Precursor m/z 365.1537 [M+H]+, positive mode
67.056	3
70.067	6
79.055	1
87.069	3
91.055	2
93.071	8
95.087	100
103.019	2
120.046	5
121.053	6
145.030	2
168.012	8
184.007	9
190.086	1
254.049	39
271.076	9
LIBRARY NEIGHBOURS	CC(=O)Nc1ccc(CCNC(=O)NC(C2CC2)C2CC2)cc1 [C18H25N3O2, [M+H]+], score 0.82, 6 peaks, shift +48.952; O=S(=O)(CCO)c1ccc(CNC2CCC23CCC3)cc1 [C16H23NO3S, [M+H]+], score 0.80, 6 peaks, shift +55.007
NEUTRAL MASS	364.1457
FORMULA	C18H24N2O4S
FRAGMENTS	271.076 C11H15N2O4S+; 254.049 C11H12NO4S+; 95.087 C7H11+
SMILES	CN(C)C(=O)CS(=O)(=O)c1ccc(C(=O)N2C3CCC2(C)CC3)cc1
INSTRUMENT	Bruker timsTOF Pro 2
COLLISION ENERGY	40 eV
CCS	188.4
